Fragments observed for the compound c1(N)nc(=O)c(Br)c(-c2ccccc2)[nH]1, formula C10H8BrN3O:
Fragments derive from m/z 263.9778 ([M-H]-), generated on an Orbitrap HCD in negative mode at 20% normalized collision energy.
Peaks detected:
mz_values <- c(78.918, 220.971, 263.977)
intensity_values <- c(18, 10, 100)
